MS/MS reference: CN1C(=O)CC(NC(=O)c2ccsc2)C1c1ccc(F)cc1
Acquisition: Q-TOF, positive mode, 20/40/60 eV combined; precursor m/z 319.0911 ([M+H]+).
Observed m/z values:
82.9957 <0.030>
96.0449 <0.030>
109.0452 <0.070>
110.9903 <0.331>
115.0548 <0.082>
123.0244 <0.025>
133.0452 <0.086>
135.0597 <0.169>
149.0635 <0.023>
150.0716 <0.023>
164.0874 <0.065>
192.0823 <1.000>
288.0492 <0.105>
319.0918 <0.059>
